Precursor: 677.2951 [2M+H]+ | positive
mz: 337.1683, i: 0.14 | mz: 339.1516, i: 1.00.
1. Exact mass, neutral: 338.1442
2. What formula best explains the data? C17H20F2N2O3
3. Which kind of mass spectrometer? Bruker timsTOF Pro 2
4. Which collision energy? 20 eV
5. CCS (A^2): 244.7
